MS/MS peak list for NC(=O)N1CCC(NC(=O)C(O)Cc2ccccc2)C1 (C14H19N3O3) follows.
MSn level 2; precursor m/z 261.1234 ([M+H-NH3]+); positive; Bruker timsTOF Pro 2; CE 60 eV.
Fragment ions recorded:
30-100%:
77.039 [C6H5+] / 103.055 [C8H7+]
5-30%:
65.040 / 68.051 [C4H6N+] / 85.040 [C3H5N2O+] / 91.054 [C7H7+] / 130.066 [C9H8N+]
CCS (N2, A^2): 163.3
